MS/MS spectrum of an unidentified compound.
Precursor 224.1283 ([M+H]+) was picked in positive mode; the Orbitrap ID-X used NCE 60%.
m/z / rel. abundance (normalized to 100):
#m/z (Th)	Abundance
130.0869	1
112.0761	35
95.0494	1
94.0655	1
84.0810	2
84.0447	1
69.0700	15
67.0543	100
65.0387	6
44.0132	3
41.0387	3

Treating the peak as [M+H]+ leaves a neutral of 224.1283 - 1.0073 = 223.1210 Da.
Within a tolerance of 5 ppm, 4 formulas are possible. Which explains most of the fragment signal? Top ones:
C12H17NO3 +0.8 ppm, 100%
C10H19F2NS +1.8 ppm, 71%
C9H18FNO4 -4.3 ppm, 14%
Second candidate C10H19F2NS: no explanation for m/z 112.0761. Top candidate C12H17NO3: C6H10NO+.
Fragment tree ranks C12H17NO3 first (+0.8 ppm, RDBE 5).
Key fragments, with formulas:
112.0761 C6H10NO+, loss of C6H8O2
69.0700 C5H9+, loss of C7H9NO3
67.0543 C5H7+, loss of C7H11NO3
65.0387 C5H5+, loss of C7H13NO3
Interpreted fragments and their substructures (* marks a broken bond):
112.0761 *NC(=O)C1CC=CC1
69.0700 *C1CC=CC1
67.0543 *C1CC=CC1
65.0387 *C1CC=CC1
Spectrum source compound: O=C(O)C1CCC(NC(=O)C2CC=CC2)C1, C12H17NO3.
